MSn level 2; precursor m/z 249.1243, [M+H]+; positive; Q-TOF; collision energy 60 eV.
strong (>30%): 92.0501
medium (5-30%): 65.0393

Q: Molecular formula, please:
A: C13H16N2O3
Q: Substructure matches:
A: carboxylic acid, amide, pyridine
Q: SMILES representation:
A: Cc1cccc(C(=O)N(CC(=O)O)CC2CC2)n1
